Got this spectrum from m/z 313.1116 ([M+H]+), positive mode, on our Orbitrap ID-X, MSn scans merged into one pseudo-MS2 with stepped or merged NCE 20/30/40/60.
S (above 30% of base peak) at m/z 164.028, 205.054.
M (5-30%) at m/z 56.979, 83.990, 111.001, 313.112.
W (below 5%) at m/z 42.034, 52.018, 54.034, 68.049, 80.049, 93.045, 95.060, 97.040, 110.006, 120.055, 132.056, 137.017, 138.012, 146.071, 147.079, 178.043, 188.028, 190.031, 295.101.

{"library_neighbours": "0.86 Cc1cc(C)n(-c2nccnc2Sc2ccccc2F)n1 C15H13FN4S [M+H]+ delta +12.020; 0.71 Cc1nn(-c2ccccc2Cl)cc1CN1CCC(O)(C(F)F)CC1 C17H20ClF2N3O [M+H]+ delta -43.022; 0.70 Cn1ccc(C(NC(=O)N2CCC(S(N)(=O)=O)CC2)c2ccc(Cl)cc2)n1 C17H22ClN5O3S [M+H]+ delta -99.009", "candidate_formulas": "C16H16N4OS (-0.5 ppm), C10H15F3N4O4 (-0.7 ppm), C7H16F4N4O5 (-4.4 ppm), C18H17ClN2O (+4.4 ppm), C11H11F3N8 (-5.0 ppm); 26 CHNOPSFCl formulas within 5 ppm", "formula": "C16H16N4OS", "groups": "methoxy, benzene ring, pyrazole", "smiles": "S(c1ccc(OC)cc1)c1nccnc1-n1nc(C)cc1C", "name": "2-(3,5-dimethyl-1H-pyrazol-1-yl)-3-[(4-methoxyphenyl)sulfanyl]pyrazine"}
